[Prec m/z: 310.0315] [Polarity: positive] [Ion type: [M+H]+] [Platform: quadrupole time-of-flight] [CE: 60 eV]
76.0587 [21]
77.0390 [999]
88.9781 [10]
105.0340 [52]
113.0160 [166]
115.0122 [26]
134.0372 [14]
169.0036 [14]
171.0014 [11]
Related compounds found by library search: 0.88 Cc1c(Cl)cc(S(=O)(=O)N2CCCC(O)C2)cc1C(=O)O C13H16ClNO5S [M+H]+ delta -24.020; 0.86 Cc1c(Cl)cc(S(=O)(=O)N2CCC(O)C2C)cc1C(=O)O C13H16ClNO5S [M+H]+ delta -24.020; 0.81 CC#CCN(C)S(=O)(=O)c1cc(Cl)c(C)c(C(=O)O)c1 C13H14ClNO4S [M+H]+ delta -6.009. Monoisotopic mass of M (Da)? 309.0238. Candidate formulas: C11H13ClFNO4S (+1.4 ppm), C12H14ClF2NS2 (+5.8 ppm), C8H10F2N5O2PS (-6.0 ppm), C12H8FN3O4S (+7.3 ppm), C10H10F2NO6P (+9.2 ppm); 74 CHNOPSFCl formulas within 10 ppm. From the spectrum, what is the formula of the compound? C11H13ClFNO4S. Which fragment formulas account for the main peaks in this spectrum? 105.0340 C7H5O+, 77.0390 C6H5+. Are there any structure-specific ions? 105.0340 = benzoyl; 77.0390 = phenyl. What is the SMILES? Cc1c(Cl)cc(S(=O)(=O)N(C)CCF)cc1C(=O)O. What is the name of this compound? 3-chloro-5-[(2-fluoroethyl)(methyl)sulfamoyl]-2-methylbenzoic acid.
